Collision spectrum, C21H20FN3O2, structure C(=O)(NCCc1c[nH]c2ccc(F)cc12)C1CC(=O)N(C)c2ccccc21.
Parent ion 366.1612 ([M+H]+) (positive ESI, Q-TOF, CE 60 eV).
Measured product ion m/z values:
strong (>30%): 115.0548 117.0579 132.0814 160.0762 161.0642 162.0719
medium (5-30%): 91.0549 109.0454 133.0454 135.0610 142.0658 145.0502
CCS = 178.5
